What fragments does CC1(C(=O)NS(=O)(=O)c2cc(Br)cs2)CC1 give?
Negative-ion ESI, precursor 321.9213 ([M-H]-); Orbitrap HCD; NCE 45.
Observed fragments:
{41.9981 / 507, 63.9619 / 26, 77.9650 / 323, 78.9184 / 923, 94.9830 / 23, 159.8982 / 28, 160.9061 / 1000, 176.9009 / 495, 224.8679 / 127, 239.8788 / 280, 240.8630 / 62, 321.9207 / 374}
